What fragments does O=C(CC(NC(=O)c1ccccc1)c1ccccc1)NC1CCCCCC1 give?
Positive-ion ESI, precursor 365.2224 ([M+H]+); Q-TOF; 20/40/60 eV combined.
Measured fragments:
Big peaks (above 30% of base peak): 97.102 [C7H13+] 105.034 [C7H5O+] 131.050 [C9H7O+] 210.092 [C14H12NO+] 252.103 [C16H14NO2+] | Mid-size peaks (5-30%): 77.039 [C6H5+] 103.055 [C8H7+] 105.070 [C8H9+] 112.112 [C7H14N+] 114.128 [C7H16N+] 122.061 [C7H8NO+] 148.076 [C9H10NO+] 244.170 [C16H22NO+] 365.223 [C23H29N2O2+] | Small peaks (below 5%): 79.054 [C6H7+] 91.055 [C7H7+]
CCS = 200.5
